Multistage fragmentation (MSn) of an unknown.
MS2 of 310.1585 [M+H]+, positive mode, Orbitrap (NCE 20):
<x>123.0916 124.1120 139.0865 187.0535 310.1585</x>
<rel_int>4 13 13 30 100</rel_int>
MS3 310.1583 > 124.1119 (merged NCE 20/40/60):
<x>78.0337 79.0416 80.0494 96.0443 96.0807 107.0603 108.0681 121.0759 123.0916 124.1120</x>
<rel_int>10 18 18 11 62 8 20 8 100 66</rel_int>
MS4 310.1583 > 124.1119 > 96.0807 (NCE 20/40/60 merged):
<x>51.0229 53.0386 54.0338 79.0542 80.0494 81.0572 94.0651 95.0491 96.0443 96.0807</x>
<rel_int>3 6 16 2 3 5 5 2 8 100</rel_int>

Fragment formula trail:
C15H24N3O2S+ -(C7H10N2O2S)-> C8H14N+ -(C2H4)-> C6H10N+
Determine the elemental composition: C15H23N3O2S
Tentative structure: CN(C)c1ccc(S(=O)(=O)N2CCCC2C2CCC2)cn1
